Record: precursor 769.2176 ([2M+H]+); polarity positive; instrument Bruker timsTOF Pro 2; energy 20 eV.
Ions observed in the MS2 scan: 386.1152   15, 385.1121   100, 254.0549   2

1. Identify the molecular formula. C16H15F3N4O4
2. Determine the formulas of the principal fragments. 385.1121 C16H16F3N4O4+
